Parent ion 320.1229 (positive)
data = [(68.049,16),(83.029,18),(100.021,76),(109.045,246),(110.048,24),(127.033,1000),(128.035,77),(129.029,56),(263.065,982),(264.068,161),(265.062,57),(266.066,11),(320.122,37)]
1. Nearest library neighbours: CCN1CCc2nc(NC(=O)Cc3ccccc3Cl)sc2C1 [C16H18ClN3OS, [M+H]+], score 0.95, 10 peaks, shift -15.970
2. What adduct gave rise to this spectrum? [M+H]+
3. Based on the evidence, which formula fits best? C16H18FN3OS
4. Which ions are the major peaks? 263.065 C13H12FN2OS+; 127.033 C5H7N2S+; 109.045 C7H6F+
5. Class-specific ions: 109.045 = fluorobenzyl
6. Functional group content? amide; tertiary amine; benzene ring; thiazole; aryl fluoride
7. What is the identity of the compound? N-{5-ethyl-4H,5H,6H,7H-[1,3]thiazolo[5,4-c]pyridin-2-yl}-2-(3-fluorophenyl)acetamide
8. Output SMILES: CCN1CCc2nc(NC(=O)Cc3cccc(F)c3)sc2C1
9. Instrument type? Bruker timsTOF Pro 2
10. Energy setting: stepped 20/40/60 eV
11. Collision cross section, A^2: 182.3
